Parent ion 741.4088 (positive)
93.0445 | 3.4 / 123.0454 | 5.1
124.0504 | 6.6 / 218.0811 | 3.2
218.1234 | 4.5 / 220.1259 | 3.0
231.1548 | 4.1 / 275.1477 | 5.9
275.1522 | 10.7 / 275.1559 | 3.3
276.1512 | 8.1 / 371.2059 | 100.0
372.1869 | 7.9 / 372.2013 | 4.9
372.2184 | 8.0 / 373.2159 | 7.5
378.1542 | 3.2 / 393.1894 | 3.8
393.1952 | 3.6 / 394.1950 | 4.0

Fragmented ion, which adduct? [2M+H]+
What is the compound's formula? C20H26N4O3
What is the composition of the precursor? C40H53N8O6+
SMILES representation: C(=O)(c1oc(C)cc1C)N1CCCC(N(Cc2cncnc2)C(C)=O)CC1
MS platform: Bruker timsTOF Pro 2
CE: stepped 20/40/60 eV
